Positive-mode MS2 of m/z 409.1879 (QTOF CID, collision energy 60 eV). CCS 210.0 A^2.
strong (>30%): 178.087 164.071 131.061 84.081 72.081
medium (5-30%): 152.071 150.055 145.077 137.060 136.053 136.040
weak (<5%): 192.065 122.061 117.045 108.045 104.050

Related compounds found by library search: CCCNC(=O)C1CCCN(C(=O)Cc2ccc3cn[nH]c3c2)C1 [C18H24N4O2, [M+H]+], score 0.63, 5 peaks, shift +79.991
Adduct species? [M+H]+
Which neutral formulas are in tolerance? C22H24N4O4 (+2.1 ppm), C19H34ClO5P (-6.4 ppm), C18H26FN6O2P (-8.0 ppm); 126 CHNOPSFCl formulas within 10 ppm
Proposed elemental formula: C22H24N4O4
For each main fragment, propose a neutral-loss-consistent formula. 131.061 C8H7N2+; 84.081 C5H10N+; 72.081 C4H10N+
Elucidated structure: CCN(CC(=O)Nc1ccc2c(c1)OCCO2)C(C)C(=O)Nc1ccc(C#N)cc1
